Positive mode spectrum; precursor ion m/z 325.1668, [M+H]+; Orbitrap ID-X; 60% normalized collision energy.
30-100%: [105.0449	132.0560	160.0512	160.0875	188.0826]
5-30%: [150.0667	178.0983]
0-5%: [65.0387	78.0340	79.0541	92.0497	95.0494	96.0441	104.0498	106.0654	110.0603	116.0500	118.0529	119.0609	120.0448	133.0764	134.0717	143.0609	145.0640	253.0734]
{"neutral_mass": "324.1586", "precursor_ion": "C18H21N4O2+", "fragments": "188.0826 C10H10N3O+; 160.0875 C9H10N3+; 160.0512 C8H6N3O+; 134.0717 C7H8N3+; 132.0560 C7H6N3+; 110.0603 C6H8NO+; 92.0497 C6H6N+", "formula": "C18H20N4O2", "rdbe": "11", "groups": "amide; benzene ring; pyridine; pyrazole", "smiles": "CCOc1cccc(NC(=O)c2cc3cnn(CC)c3nc2C)c1"}
